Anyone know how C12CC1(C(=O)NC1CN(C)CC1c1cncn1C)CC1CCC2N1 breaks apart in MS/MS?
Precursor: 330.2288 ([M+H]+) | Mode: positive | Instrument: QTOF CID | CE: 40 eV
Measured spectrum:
over 30% | 94.0653 [C6H8N+] 122.0971 [C8H12N+] 150.0923 [C9H12NO+] 330.2317 [C18H28N5O+]
5 to 30% | 80.0489 [C5H6N+] 95.0502 [C6H7O+] 95.0873 105.0711 [C8H9+] 109.0764 [C6H9N2+] 123.0922 [C7H11N2+] 132.0809 [C9H10N+] 133.0776 [C8H9N2+] 162.1033 [C9H12N3+] 164.1176 [C9H14N3+] 273.1738 [C15H21N4O+] 287.1841
Ion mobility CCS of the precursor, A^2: 186.9
